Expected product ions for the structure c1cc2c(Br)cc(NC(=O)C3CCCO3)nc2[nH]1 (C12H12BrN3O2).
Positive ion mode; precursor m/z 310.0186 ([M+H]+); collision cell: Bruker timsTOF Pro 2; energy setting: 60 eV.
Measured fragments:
71.050|17; 106.053|7; 116.037|100; 131.048|3; 133.064|49; 170.072|3; 194.956|72; 211.983|16; 212.966|4; 237.960|3
